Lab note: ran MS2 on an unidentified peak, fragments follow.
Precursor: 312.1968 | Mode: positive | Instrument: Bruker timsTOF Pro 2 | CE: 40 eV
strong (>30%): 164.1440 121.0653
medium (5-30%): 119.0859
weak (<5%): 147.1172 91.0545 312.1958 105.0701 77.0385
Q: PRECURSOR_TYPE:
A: [M+H-H2O]+
Q: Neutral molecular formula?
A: C20H27NO3
Q: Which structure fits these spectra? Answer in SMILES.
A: COc1ccc(CC(=O)NCC2(O)C3CC4CC(C3)CC2C4)cc1
